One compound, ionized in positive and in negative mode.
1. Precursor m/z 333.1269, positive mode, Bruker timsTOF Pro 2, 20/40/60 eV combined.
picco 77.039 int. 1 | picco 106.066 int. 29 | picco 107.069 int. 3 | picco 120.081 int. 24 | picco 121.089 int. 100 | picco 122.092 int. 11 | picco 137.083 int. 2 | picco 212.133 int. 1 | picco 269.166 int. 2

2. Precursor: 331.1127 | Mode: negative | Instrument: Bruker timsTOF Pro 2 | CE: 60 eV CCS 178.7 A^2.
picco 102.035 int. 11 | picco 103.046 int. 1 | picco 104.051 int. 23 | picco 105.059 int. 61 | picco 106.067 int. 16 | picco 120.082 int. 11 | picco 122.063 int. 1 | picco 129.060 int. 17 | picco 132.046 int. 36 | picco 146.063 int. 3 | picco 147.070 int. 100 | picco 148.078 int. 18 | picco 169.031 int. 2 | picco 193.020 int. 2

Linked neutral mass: 332.1196 from 333.1269 as [M+H]+, 332.1200 from 331.1127 as [M-H]-
Based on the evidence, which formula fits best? C17H20N2O3S
Formula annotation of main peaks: from the [M+H]+ precursor, 121.089 C8H11N+; 120.081 C8H10N+; 106.066 C7H8N+
Output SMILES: CC(=O)Nc1cc(S(=O)(=O)Nc2ccc(C)cc2C)ccc1C
What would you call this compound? N-{5-[(2,4-dimethylphenyl)sulfamoyl]-2-methylphenyl}acetamide
